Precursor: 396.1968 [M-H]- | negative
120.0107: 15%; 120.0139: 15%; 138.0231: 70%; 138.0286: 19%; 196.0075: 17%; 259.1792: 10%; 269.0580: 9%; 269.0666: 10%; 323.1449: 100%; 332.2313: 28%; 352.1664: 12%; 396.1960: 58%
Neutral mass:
397.2035
Which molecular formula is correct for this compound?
C19H31N3O4S
Main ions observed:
323.1449 C16H23N2O3S-; 138.0231 C3H8NO3S-; 120.0139 C3H6NO2S-
What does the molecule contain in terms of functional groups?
alcohol, sulfonamide, urea, benzene ring, piperidine
Resolved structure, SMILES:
C(=O)(NCc1ccccc1S(=O)(=O)N(C)CCO)N1CC(CC)CCC1C
Which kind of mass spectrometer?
Bruker timsTOF Pro 2
Which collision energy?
20 eV
CCS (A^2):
191.2
